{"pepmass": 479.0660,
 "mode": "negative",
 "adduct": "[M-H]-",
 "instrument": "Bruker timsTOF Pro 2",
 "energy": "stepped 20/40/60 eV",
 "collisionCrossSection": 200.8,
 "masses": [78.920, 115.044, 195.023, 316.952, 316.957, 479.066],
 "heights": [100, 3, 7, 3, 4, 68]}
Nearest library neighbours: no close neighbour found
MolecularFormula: C21H25BrN2O4S
Which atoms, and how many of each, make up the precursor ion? C21H24BrN2O4S-
Compound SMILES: CC(=O)N1CCc2cc(Br)c(S(=O)(=O)NCc3ccccc3COC(C)C)cc21
